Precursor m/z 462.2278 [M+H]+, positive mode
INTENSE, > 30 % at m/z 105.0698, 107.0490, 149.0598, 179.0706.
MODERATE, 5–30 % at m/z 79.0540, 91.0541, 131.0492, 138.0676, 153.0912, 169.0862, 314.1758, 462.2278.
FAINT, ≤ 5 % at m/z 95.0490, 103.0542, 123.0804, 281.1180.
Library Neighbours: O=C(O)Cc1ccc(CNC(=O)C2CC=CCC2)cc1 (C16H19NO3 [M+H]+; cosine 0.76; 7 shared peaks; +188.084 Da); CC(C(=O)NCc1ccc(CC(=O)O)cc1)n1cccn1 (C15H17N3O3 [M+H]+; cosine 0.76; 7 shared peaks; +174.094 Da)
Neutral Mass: 461.2202
Candidate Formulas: C28H31NO5 (+0.7 ppm), C19H41FNO4PS2 (+1.4 ppm), C25H32FNO6 (-1.8 ppm), C13H30ClF6N9 (-2.5 ppm), C18H37F2N3O4S2 (+2.5 ppm); 74 CHNOPSFCl formulas within 5 ppm
Formula: C28H31NO5
Fragments: 179.0706 C10H11O3+; 149.0598 C9H9O2+; 107.0490 C7H7O+
Smiles: COc1cc(C(=O)N(CCCc2ccccc2)Cc2ccc(CC(=O)O)cc2)cc(OC)c1C
Instrument: Orbitrap ID-X
Collision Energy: NCE 20/30/60 merged
